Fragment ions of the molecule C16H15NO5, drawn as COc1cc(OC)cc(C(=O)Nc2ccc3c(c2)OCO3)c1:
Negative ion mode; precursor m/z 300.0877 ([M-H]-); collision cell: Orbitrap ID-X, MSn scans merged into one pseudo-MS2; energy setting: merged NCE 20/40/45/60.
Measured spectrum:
ms2:
  300.0876: 1.00
  271.0852: 0.42
  257.0695: 0.43
  242.0458: 0.31
  241.0378: 0.20
  134.0247: 0.79
  106.0298: 0.25
  78.0349: 0.35
